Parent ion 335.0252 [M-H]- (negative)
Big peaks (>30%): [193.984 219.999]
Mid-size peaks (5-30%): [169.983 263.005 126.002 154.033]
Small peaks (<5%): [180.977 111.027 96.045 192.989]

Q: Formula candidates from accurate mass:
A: C15H13ClN2O3S (-3.2 ppm), C15H10ClFN2O4 (+3.5 ppm), C14H7F3N4OS (+9.6 ppm); 121 CHNOPSFCl formulas within 10 ppm
Q: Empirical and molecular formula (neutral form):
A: C15H13ClN2O3S
Q: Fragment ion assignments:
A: 263.005 C12H8ClN2OS-; 193.984 C9H5ClNS-
Q: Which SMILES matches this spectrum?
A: O=C(NC1(C(=O)O)CCC1)c1csc(-c2ccc(Cl)cc2)n1
Q: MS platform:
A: Bruker timsTOF Pro 2
Q: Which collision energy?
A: 40 eV
Q: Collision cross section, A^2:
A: 249.6
